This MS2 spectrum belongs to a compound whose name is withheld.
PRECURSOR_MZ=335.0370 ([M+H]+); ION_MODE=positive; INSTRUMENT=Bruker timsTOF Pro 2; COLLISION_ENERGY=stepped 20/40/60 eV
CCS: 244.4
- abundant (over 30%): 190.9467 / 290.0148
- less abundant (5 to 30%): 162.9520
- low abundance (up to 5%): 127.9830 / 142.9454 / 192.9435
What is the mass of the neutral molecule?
334.0287
Write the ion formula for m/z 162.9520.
C6H2Cl2F+
Which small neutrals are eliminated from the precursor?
CH3NO (formamide (or NH3 + CO)) to 290.0148
Molecular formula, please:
C13H13Cl2FN2O3
Suggested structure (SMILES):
COC1CC(C(N)=O)N(C(=O)c2cc(F)c(Cl)cc2Cl)C1
What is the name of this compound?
(2S,4S)-1-(2,4-dichloro-5-fluorobenzoyl)-4-methoxypyrrolidine-2-carboxamide
